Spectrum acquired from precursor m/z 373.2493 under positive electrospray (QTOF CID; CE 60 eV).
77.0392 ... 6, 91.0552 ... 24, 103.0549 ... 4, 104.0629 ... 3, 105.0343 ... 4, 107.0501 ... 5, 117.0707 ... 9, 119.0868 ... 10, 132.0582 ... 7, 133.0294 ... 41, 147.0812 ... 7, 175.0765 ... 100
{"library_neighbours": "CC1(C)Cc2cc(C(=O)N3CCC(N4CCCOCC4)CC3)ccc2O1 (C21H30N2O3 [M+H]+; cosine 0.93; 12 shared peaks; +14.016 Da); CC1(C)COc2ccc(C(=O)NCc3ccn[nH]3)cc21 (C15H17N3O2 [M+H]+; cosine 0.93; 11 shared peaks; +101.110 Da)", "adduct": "[M+H]+", "formula": "C22H32N2O3", "fragments": "175.0765 C11H11O2+, 147.0812 C10H11O+, 133.0294 C8H5O2+, 132.0582 C9H8O+, 119.0868 C9H11+, 117.0707 C9H9+, 91.0552 C7H7+, 77.0392 C6H5+", "smiles": "CC1CN(C(=O)C(C)(C)C)CC(C)N1C(=O)c1ccc2c(c1)CC(C)(C)O2", "name": "1-[4-(2,2-dimethyl-2,3-dihydro-1-benzofuran-5-carbonyl)-3,5-dimethylpiperazin-1-yl]-2,2-dimethylpropan-1-one"}
